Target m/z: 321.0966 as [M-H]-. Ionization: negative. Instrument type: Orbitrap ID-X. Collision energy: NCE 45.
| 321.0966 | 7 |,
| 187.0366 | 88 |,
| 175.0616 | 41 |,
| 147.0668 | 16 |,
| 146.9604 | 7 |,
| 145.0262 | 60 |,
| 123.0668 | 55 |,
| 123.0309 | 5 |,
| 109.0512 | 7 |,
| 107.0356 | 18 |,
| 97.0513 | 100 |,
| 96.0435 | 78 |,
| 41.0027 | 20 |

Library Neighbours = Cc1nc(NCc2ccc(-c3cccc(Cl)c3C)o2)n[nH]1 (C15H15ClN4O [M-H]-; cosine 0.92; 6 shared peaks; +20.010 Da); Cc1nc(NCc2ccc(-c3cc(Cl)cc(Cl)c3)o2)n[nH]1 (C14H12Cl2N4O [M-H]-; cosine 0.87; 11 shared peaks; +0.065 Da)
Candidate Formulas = C8H21F2N4O3PS (-0.4 ppm), C14H24Cl2N2S (+0.5 ppm), C15H13F3N4O (-0.8 ppm), C11H22Cl2F2N2O2 (+3.8 ppm), C8H10F4N10 (+4.0 ppm); 33 CHNOPSFCl formulas within 5 ppm
Formula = C15H13F3N4O
Fragments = 175.0616 C8H7N4O-, 147.0668 C7H7N4-, 145.0262 C7H4F3-, 97.0513 C3H5N4-, 96.0435 C3H4N4-
Smiles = Cc1nc(NCc2ccc(-c3cccc(C(F)(F)F)c3)o2)n[nH]1
